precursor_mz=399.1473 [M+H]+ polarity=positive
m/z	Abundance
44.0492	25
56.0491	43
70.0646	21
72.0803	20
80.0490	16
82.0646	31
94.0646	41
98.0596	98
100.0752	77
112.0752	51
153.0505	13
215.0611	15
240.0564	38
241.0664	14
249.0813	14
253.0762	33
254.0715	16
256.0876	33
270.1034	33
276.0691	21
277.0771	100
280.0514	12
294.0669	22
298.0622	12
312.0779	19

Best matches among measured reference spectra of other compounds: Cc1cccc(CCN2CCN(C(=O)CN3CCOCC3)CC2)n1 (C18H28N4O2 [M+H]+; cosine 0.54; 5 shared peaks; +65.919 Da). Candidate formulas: C21H15FN8 (-0.9 ppm), C20H19FN4O4 (+2.5 ppm), C19H30Cl2F2S (-3.3 ppm), C15H20ClFN8O2 (+4.6 ppm), C28H18N2O (-4.7 ppm); 72 CHNOPSFCl formulas within 5 ppm. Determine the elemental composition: C20H19FN4O4. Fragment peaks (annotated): 277.0771 C17H10FN2O+, 112.0752 C6H10NO+, 100.0752 C5H10NO+, 98.0596 C5H8NO+, 56.0491 C3H6N+. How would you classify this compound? Quinolines and derivatives / Quinoline carboxylic acids. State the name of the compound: Finafloxacin. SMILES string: O=c1c(C(=O)O)cn(C2CC2)c2c(C#N)c(N3CC4NCCOC4C3)c(F)cc12. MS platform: Orbitrap ID-X. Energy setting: NCE 45.
